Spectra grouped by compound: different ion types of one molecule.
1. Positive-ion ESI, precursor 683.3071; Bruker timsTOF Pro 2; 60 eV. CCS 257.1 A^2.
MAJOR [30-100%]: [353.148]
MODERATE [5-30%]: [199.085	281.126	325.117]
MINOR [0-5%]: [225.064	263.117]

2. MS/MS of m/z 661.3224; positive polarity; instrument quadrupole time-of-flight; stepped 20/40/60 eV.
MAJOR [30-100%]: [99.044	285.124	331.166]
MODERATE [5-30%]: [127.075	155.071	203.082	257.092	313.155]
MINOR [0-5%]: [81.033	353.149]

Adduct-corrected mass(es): 330.1589 from 683.3071 as [2M+Na]+; 330.1576 from 661.3224 as [2M+H]+.
- Molecular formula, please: C18H22N2O4
- MS2 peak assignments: from the [2M+H]+ precursor, 331.166 C18H23N2O4+; 285.124 C16H17N2O3+; 257.092 C14H13N2O3+; 155.071 C8H11O3+; 99.044 C5H7O2+
- Best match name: ethyl 1-{[3-(2-oxopyrrolidin-1-yl)phenyl]carbamoyl}cyclobutane-1-carboxylate
- SMILES: CCOC(=O)C1(C(=O)Nc2cccc(N3CCCC3=O)c2)CCC1
